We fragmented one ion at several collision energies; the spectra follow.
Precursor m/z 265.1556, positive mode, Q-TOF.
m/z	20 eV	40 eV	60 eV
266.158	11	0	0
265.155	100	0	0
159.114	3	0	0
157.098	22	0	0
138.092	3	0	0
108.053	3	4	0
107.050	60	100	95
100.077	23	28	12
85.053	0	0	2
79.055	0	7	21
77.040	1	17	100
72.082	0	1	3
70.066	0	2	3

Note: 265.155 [C14H21N2O3+] is the top peak at low CE, replaced by 77.040 [C6H5+] once the energy is high.
By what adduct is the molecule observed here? [M+H]+. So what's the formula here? C14H20N2O3. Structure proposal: CN1CCOC(C(=O)N(C)Cc2cccc(O)c2)C1.
